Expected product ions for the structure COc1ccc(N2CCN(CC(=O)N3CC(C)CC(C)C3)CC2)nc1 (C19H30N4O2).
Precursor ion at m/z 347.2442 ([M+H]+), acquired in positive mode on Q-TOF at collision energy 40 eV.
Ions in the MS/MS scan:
peak 151.088 100;
peak 206.130 61;
peak 177.103 52;
peak 125.072 16;
peak 191.106 13;
peak 136.064 11;
peak 149.072 9;
peak 175.087 7;
peak 82.066 7;
peak 163.087 7;
peak 162.080 6;
peak 126.129 5
CCS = 191.3
